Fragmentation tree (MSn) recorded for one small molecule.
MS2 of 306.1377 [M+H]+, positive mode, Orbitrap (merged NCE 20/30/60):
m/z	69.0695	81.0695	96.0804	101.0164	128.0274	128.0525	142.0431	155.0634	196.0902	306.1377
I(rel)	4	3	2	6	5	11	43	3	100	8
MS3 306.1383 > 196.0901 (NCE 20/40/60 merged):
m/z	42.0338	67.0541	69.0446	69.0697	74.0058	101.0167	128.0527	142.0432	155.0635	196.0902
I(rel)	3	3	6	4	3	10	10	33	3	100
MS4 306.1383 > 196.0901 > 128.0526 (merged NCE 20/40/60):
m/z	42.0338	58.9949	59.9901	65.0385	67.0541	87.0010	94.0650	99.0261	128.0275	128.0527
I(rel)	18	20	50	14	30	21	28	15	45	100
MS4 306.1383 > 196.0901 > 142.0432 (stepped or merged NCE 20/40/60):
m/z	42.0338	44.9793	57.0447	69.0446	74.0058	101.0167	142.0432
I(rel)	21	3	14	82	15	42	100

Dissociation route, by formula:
C14H20N5OS+ -(C5H6N2O)-> C9H14N3S+ -(C4H6)-> C5H8N3S+
1. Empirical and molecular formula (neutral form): C14H19N5OS
2. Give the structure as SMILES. Cc1cnc(OCC2CCCN(c3nc(C)ns3)C2)nc1
